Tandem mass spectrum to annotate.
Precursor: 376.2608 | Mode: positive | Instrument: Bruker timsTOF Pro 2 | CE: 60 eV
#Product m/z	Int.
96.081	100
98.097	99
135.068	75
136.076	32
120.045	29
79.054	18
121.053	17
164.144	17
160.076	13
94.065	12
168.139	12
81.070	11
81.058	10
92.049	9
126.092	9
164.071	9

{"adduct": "[M+H]+", "neutral_mass": "375.2522", "precursor_ion": "C21H34N3O3+", "formula": "C21H33N3O3", "rdbe": "7", "groups": "amide; methoxy; aniline nitrogen; benzene ring; piperidine", "smiles": "CC(C)CC(=O)N1CCC(CNc2cc(C(=O)N(C)C)ccc2OC)CC1"}
